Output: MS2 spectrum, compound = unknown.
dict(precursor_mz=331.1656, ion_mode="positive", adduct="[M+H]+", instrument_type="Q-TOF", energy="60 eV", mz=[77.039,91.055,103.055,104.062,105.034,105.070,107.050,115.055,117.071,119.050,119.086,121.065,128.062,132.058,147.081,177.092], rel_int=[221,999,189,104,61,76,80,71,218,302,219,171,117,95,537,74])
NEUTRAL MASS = 330.1580
FRAGMENTS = 147.081 C10H11O+; 121.065 C8H9O+; 119.086 C9H11+; 119.050 C8H7O+; 117.071 C9H9+; 103.055 C8H7+; 91.055 C7H7+; 77.039 C6H5+
FORMULA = C18H22N2O4
GROUPS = amide, methoxy, tertiary amine, benzene ring, furan
SMILES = COc1cc2c(cc1CN(CC(N)=O)Cc1ccco1)OC(C)C2
